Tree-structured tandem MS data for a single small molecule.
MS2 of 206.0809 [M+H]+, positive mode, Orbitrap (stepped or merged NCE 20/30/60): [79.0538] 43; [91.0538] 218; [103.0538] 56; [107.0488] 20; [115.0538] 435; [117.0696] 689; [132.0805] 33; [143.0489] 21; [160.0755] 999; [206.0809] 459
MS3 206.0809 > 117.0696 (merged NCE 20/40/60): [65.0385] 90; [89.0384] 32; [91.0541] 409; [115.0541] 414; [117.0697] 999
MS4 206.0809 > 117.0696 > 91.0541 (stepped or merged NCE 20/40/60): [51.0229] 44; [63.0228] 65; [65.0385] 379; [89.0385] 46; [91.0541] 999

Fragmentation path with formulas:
C11H12NO3+ -(C2H3NO3)-> C9H9+ -(C2H2)-> C7H7+
State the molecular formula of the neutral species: C11H11NO3. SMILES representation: O=C1CC(C(=O)O)(c2ccccc2)CN1.
